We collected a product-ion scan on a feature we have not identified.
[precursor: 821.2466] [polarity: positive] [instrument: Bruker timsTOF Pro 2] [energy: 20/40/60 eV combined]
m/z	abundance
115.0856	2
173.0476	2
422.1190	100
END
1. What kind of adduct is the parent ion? [2M+Na]+
2. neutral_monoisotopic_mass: 399.1291
3. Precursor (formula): C34H34N14NaO10+
4. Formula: C17H17N7O5
5. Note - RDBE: 13
6. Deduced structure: Cn1cc(-c2nc(C3COCCN3C(=O)Nc3cccc([N+](=O)[O-])c3)no2)cn1
